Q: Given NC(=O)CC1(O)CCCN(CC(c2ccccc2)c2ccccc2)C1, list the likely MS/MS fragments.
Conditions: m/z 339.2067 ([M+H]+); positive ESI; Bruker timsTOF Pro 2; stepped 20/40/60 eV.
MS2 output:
strong:
166.0786 [C13H10+] / 181.1024 [C14H13+] / 321.1970 [C21H25N2O+] / 339.2075 [C21H27N2O2+]
medium:
96.0816 [C6H10N+] / 103.0551 [C8H7+] / 165.0712 [C13H9+] / 179.0866 [C14H11+] / 276.1754 [C20H22N+]
weak:
77.0390 [C6H5+] / 153.0708 / 178.0793 [C14H10+]
CCS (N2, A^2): 182.2
